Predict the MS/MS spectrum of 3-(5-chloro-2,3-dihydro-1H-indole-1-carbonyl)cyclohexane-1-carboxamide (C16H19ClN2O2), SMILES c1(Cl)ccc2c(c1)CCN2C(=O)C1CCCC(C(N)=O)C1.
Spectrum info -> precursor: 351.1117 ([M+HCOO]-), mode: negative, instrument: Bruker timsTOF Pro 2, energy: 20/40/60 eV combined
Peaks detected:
218.0510:39[C13H11ClO-] 278.1084:800 278.1162:428 279.1056:999[C15H18ClNO2-] 279.1160:755 279.1317:484 351.1130:241
